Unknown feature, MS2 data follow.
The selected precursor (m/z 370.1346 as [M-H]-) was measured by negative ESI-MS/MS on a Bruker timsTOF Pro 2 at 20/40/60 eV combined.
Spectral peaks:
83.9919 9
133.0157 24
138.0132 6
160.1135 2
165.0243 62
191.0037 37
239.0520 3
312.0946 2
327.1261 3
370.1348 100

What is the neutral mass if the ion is [M-H]-? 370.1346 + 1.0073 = 371.1419 Da.
80 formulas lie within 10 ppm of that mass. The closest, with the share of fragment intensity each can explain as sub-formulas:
C18H21N5O2S +0.8 ppm, 100%
C15H19F2N5O4 +3.7 ppm, 100%
C17H25NO6S +4.4 ppm, 98%
Fragment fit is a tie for C18H21N5O2S and C15H19F2N5O4. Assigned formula C18H21N5O2S (+0.8 ppm, RDBE 11).
Fragment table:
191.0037 C7H3N4OS-, loss of C11H17NO
165.0243 C6H5N4S-, loss of C12H15NO2
83.9919 C3H2NS-, loss of C15H18N4O2
Suggested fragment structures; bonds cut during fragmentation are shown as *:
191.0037 *C(=O)Nc1c[nH]nc1-c1nccs1
165.0243 *Nc1c[nH]nc1-c1nccs1
83.9919 *c1nccs1
Identified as 1-benzyl-1-(2-hydroxybutyl)-3-[3-(1,3-thiazol-2-yl)-1H-pyrazol-4-yl]urea (C18H21N5O2S); SMILES: CCC(O)CN(Cc1ccccc1)C(=O)Nc1c[nH]nc1-c1nccs1
